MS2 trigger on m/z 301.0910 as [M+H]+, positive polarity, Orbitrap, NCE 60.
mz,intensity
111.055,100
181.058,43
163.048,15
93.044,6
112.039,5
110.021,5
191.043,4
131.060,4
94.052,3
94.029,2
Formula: C12H11F3N4O2
Smiles: O=C(Cc1ccn(CC(F)(F)F)n1)Nc1ncccc1O
